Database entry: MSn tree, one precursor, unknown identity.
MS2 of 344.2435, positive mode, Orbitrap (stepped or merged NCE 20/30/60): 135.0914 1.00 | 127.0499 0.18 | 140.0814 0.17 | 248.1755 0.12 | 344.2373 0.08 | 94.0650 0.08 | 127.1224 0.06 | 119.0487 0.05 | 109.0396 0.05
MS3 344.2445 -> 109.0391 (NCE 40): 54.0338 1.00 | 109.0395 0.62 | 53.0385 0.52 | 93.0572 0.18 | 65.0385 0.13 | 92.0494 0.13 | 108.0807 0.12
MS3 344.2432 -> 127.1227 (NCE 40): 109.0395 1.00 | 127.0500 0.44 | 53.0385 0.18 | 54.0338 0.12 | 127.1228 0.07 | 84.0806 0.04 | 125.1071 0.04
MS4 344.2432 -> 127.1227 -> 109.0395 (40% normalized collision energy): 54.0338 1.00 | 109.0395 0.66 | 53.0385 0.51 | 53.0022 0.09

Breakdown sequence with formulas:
C19H30N5O+ -(C14H25N3)-> C5H5N2O+
Note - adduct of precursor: [M+H]+. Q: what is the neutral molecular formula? C19H29N5O. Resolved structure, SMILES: CCC(CC)n1nc(C)cc1C(=O)N(C)C1CCCc2c1cnn2C.
